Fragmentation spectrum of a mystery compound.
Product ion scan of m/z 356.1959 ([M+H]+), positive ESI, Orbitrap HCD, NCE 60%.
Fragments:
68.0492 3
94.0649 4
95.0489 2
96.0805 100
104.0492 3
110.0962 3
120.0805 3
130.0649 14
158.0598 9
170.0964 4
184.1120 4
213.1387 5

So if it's [M+H]+, the molecule itself is 356.1959 - 1.0073 = 355.1886 Da.
Taking C20H25N3O3 from the 21 candidates at 5 ppm (-2.7 ppm error, RDBE 10).
Product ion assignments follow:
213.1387 C14H17N2+, loss of C6H9NO3
158.0598 C10H8NO+, loss of C10H18N2O2
130.0649 C9H8N+, loss of C11H18N2O3
96.0805 C6H10N+, loss of C14H16N2O3
94.0649 C6H8N+, loss of C14H18N2O3
Answer: C20H25N3O3, O=C(C1CCCCN1Cc1cc(-c2ccccc2)no1)N1CCOCC1
